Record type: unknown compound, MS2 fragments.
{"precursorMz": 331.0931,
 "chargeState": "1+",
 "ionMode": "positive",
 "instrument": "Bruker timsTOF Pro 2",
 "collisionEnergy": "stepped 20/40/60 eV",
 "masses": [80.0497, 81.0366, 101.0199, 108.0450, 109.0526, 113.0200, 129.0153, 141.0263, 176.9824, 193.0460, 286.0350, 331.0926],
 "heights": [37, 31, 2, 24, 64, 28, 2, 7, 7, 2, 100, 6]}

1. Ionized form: [M+H]+
2. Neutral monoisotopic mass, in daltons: 330.0850
3. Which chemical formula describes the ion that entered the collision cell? C14H17F2N2O3S+
4. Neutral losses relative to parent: C2H7N (dimethylamine or ethylamine) to 286.0350
5. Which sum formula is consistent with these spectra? C14H16F2N2O3S
6. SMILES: CN(C)C(CNS(=O)(=O)c1cc(F)ccc1F)c1ccco1
7. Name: N-[2-(dimethylamino)-2-(furan-2-yl)ethyl]-2,5-difluorobenzene-1-sulfonamide
